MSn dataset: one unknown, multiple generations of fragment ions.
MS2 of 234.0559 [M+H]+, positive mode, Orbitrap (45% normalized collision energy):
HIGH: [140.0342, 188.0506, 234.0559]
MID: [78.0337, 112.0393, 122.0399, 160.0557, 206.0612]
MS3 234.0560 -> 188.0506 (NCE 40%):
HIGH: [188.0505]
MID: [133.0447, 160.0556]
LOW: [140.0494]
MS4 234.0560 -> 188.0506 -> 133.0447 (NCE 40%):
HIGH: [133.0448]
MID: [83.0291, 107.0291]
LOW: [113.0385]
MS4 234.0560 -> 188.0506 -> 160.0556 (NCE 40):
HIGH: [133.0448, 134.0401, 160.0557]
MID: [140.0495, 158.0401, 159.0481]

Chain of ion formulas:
C12H9FNO3+ -(CH2O2)-> C11H7FNO+ -(C2HNO)-> C9H6F+
C12H9FNO3+ -(CH2O2)-> C11H7FNO+ -(CO)-> C10H7FN+
Best-fit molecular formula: C12H8FNO3. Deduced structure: O=C(O)c1ccc(=O)n(-c2cccc(F)c2)c1.
